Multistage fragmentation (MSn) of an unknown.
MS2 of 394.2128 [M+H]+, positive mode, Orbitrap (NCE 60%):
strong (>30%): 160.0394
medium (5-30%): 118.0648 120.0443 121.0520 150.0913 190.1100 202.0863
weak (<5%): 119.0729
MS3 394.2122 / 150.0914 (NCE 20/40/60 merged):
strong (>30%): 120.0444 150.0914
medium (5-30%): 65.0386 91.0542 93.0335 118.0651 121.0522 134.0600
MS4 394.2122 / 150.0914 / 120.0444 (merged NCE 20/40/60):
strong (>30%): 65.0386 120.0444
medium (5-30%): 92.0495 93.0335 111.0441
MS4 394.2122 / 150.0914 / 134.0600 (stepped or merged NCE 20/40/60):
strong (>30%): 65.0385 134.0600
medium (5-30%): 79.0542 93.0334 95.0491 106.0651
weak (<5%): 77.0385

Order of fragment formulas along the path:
C23H28N3O3+, minus C14H16N2O2 gives C9H12NO+, minus C2H6 gives C7H6NO+
C23H28N3O3+, minus C14H16N2O2 gives C9H12NO+, minus CH4 gives C8H8NO+
What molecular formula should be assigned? C23H27N3O3. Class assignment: Organoheterocyclic compounds > Diazinanes > Piperazines. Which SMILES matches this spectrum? COc1ccccc1N1CCN(CCCCN2C(=O)c3ccccc3C2=O)CC1.
